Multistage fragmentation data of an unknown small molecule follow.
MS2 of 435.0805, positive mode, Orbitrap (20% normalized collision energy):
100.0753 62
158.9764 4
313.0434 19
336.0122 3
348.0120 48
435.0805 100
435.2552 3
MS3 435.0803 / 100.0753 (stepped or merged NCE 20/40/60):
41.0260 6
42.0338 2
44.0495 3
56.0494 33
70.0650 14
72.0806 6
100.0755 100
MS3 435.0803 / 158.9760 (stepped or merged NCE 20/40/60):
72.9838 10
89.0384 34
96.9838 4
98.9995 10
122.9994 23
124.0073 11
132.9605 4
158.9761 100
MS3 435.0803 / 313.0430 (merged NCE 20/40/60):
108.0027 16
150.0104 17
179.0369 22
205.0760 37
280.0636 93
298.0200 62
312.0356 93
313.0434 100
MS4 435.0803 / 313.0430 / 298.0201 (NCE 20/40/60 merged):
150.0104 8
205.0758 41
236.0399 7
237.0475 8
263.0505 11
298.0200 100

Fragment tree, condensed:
C20H21Cl2N4OS+, minus C15H11Cl2N3S gives C5H10NO+
C20H21Cl2N4OS+, minus C13H16N4OS gives C7H5Cl2+
In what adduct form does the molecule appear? [M+H]+
Formula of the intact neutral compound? C20H20Cl2N4OS
So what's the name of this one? 2,6-dichlorobenzyl 5-(4-morpholinylmethyl)-4-phenyl-4H-1,2,4-triazol-3-yl sulfide
Predicted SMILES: Clc1cccc(Cl)c1CSc1nnc(CN2CCOCC2)n1-c1ccccc1
